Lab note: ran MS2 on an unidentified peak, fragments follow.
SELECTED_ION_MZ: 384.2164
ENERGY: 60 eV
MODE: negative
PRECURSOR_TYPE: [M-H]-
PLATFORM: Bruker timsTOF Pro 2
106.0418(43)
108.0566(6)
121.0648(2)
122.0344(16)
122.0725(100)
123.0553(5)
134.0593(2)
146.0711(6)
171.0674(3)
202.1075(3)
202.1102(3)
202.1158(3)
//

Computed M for [M-H]-: 384.2164 + 1.0073 = 385.2237
Of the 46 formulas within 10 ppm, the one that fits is C19H27N7O2 (+2.7 ppm, RDBE 10).
Product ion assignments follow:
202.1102 C10H12N5-, loss of C9H14N2O2
123.0553 C6H7N2O-, loss of C13H19N5O
122.0725 C6H8N3-, loss of C13H18N4O2
122.0344 C5H4N3O-, loss of C14H22N4O
108.0566 C5H6N3-, loss of C14H20N4O2
106.0418 C5H4N3-, loss of C14H22N4O2
It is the C19H27N7O2 compound drawn as Cc1cc(C)nc(-n2nc(C)cc2NC(=O)CNC2CCCCC2C(N)=O)n1.
